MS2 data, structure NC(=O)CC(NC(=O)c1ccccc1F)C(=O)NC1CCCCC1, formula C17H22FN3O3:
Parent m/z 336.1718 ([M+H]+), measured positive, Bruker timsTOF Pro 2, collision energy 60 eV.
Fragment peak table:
mz,intensity
70.029,3
74.016,3
75.023,7
83.086,2
95.030,40
98.024,8
123.025,100
